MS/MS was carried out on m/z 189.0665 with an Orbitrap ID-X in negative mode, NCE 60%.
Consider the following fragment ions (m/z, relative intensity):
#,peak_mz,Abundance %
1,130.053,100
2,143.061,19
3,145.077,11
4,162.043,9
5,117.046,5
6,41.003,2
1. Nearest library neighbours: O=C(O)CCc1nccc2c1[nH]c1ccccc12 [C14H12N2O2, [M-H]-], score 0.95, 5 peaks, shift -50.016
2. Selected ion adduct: [M-H]-
3. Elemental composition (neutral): C10H10N2O2
4. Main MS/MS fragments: 145.077 C9H9N2-; 143.061 C9H7N2-; 130.053 C8H6N2-
5. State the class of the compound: Organoheterocyclic compounds > Benzimidazoles
6. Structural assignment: O=C(O)CCc1nc2ccccc2[nH]1
7. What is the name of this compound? Procodazole
